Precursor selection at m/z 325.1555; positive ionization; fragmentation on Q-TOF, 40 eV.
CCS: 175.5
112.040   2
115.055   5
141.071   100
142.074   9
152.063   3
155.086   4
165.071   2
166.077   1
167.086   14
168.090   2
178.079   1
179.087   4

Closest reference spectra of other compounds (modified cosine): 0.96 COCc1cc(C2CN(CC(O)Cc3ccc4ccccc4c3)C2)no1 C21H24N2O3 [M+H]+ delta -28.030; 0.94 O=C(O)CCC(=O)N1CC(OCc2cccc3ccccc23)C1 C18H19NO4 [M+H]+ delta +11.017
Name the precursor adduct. [M+H]+
Formula: C19H20N2O3
Major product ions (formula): 179.087 C14H11+; 167.086 C13H11+; 155.086 C12H11+; 141.071 C11H9+
Annotated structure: NC(=O)C1(C(=O)N2CC(OCc3cccc4ccccc34)C2)CC1
